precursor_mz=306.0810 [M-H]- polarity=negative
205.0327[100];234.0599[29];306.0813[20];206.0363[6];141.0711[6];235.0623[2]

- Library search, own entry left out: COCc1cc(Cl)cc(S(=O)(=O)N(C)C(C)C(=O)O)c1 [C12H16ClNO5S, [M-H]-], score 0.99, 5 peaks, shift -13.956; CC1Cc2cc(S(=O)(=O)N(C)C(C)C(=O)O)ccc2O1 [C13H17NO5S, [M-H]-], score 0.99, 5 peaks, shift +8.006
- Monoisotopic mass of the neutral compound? 307.0878
- Elemental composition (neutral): C15H17NO4S
- formula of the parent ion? C15H16NO4S-
- Structure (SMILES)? Cc1ccc2cc(S(=O)(=O)N(C)C(C)C(=O)O)ccc2c1
- What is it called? 2-(N-methyl-6-methylnaphthalene-2-sulfonamido)propanoic acid
- MS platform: Bruker timsTOF Pro 2
- CE: 20 eV
- CCS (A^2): 172.9
